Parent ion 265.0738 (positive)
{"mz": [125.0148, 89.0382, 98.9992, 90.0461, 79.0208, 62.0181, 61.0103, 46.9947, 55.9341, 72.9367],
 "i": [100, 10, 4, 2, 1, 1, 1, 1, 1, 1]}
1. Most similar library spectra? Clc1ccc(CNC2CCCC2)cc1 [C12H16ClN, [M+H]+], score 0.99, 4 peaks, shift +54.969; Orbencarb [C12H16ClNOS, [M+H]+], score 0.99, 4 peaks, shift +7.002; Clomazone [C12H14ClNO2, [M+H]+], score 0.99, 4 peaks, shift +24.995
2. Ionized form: [M+H]+
3. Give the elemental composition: C13H13ClN2O2
4. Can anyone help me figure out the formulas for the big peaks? 125.0148 C7H6Cl+; 89.0382 C7H5+
5. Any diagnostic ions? 125.0148 = chlorobenzyl
6. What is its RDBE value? 8
7. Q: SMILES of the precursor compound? Cc1nn(Cc2ccccc2Cl)c(C)c1C(=O)O
8. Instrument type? Orbitrap ID-X
9. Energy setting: 60% (normalized)
